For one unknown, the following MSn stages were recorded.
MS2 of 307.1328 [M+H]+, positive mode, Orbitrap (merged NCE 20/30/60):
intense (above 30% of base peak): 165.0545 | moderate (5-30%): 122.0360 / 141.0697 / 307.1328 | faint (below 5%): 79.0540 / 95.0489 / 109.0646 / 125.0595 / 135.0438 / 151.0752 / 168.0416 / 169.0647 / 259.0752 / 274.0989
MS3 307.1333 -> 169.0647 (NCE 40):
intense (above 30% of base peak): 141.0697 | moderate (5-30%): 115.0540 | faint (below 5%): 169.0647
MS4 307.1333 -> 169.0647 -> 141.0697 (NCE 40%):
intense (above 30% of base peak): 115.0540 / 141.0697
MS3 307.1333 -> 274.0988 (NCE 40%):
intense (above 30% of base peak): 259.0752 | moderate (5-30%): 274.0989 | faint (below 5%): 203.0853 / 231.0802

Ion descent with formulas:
C20H19O3+ -(C8H10O2)-> C12H9O+ -(CO)-> C11H9+
C20H19O3+ -(CH5O)-> C19H14O2+
Question: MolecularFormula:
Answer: C20H18O3
Question: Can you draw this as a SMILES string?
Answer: COc1ccc(C(=O)Cc2ccc3ccccc3c2)c(OC)c1
